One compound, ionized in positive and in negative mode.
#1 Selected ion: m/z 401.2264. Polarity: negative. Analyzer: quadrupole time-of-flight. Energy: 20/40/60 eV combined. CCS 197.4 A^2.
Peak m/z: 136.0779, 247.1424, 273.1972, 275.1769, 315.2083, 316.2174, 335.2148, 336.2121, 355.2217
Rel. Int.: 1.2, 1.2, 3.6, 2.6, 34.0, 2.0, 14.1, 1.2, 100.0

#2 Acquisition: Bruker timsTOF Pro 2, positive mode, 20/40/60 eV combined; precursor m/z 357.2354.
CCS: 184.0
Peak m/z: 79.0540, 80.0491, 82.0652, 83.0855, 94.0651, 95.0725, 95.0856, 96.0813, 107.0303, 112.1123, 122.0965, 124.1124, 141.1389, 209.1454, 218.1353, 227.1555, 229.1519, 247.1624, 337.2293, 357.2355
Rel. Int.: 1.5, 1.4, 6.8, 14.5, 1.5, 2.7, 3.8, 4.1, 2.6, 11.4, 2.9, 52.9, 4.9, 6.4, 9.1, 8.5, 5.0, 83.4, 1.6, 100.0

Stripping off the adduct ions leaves 356.2282 from 401.2264 as [M+HCOO]-; 356.2281 from 357.2354 as [M+H]+.
- Assigned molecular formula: C19H30F2N2O2
- Give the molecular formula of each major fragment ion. from the [M+H]+ precursor, 247.1624 C12H21F2N2O+, 218.1353 C11H18F2NO+, 124.1124 C8H14N+, 112.1123 C7H14N+, 83.0855 C6H11+
- Proposed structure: CC(C(=O)N1CCC(C2(NC(=O)CC(C)(F)F)CC2)CC1)C1CCC1
